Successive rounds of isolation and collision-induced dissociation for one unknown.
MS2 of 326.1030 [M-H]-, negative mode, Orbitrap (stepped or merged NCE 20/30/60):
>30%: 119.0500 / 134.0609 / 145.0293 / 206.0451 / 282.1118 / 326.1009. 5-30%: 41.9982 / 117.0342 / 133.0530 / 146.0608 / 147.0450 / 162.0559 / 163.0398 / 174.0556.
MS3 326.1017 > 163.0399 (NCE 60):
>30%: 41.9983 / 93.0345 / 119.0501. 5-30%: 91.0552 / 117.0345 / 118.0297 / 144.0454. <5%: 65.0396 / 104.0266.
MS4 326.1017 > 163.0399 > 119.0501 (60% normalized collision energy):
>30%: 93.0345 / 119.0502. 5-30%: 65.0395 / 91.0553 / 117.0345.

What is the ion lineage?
C18H16NO5- -(C9H9NO2)-> C9H7O3- -(CO2)-> C8H7O-
Formula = C18H17NO5
Class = Organic acids and derivatives > Carboxylic acids and derivatives > Amino acids, peptides, and analogues
Smiles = O=C(C=Cc1ccc(O)cc1)NC(Cc1ccc(O)cc1)C(=O)O
Name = (2S)-3-(4-hydroxyphenyl)-2-[3-(4-hydroxyphenyl)prop-2-enamido]propanoic acid
